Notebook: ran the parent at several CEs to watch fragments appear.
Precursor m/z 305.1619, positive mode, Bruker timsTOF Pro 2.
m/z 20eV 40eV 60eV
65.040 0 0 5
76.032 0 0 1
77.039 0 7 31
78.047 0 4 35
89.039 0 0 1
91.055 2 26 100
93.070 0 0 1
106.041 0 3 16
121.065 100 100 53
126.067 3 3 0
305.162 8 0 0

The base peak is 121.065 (C8H9O+) when the collision energy is low and 91.055 (C7H7+) when it is high.
Precursor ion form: [M+H]+
What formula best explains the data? C15H20N4O3
SMILES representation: CN(Cc1cccc(OC)c1)C(=O)Cn1nc(C)n(C)c1=O
